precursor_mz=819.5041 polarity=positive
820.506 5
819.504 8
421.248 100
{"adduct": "[2M+Na]+", "formula": "C24H34N2O3", "instrument": "Bruker timsTOF Pro 2", "collision_energy": "20 eV", "ccs": "288.6"}
